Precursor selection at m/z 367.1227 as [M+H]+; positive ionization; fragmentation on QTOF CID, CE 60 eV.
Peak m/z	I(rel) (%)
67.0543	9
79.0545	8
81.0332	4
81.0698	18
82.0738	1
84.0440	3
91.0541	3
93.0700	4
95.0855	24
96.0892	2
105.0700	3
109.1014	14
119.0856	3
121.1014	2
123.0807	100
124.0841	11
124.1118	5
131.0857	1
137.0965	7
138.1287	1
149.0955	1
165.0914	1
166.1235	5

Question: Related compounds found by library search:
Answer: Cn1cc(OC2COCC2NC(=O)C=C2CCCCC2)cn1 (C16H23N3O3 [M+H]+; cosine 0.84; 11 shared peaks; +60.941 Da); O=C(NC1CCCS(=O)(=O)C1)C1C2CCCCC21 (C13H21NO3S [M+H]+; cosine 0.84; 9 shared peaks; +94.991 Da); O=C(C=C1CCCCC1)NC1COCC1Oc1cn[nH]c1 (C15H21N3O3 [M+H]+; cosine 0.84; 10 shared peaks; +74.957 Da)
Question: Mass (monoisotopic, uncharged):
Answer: 366.1146
Question: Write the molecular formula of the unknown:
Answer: C18H20ClFN2O3
Question: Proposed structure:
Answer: O=C(CN1C(=O)CC2(CCCCC2)CC1=O)Nc1ccc(F)c(Cl)c1
